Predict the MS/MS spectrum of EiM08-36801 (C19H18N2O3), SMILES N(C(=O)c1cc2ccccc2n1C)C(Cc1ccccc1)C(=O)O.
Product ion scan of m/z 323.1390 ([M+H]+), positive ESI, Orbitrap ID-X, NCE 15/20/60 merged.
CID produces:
above 30% of base peak:
89.0383 [C7H5+] / 158.0598 [C10H8NO+]
5-30%:
120.0804 [C8H10N+] / 130.0650 [C9H8N+] / 132.0805 [C9H10N+]
below 5%:
79.0539 [C6H7+] / 91.0539 [C7H7+] / 117.0571 [C8H7N+] / 146.0599 [C9H8NO+] / 323.1387 [C19H19N2O3+]
